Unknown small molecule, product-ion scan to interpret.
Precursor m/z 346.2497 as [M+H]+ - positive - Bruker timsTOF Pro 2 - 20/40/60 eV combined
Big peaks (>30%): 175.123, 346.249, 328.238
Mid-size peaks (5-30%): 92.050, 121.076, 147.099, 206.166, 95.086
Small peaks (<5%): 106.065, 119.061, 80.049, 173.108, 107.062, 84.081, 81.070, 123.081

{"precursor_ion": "C20H32N3O2+", "fragments": "328.238 C20H30N3O+, 206.166 C12H20N3+, 175.123 C11H15N2+, 121.076 C7H9N2+, 119.061 C7H7N2+, 106.065 C7H8N+, 95.086 C7H11+, 92.050 C6H6N+", "formula": "C20H31N3O2", "groups": "amide, alcohol, tertiary amine, pyridine, piperidine", "smiles": "CN(C(=O)CC1(O)CCCCC1)C1CCN(Cc2ccncc2)CC1"}
